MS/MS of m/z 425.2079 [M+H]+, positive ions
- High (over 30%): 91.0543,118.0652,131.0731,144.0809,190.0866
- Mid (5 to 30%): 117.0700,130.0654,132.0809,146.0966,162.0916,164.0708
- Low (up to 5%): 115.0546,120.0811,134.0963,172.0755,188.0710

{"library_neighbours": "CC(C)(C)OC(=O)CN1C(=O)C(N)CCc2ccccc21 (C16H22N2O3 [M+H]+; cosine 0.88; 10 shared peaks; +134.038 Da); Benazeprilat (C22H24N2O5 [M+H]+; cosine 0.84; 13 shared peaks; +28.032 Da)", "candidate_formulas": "C24H28N2O5 (+1.9 ppm), C16H29F5N2O5 (+2.3 ppm), C16H32F4N2O4S (-3.0 ppm), C18H30F2N2O7 (-3.5 ppm), C19H29ClN6O3 (+3.9 ppm); 61 CHNOPSFCl formulas within 5 ppm", "formula": "C24H28N2O5", "precursor_ion": "C24H29N2O5+", "fragments": "190.0866 C11H12NO2+; 144.0809 C10H10N+; 131.0731 C9H9N+; 118.0652 C8H8N+; 91.0543 C7H7+", "rdbe": "12", "smiles": "CCOC(=O)C(CCc1ccccc1)NC1CCc2ccccc2N(CC(=O)O)C1=O", "name": "benazepril", "instrument": "Orbitrap ID-X", "collision_energy": "NCE 60"}
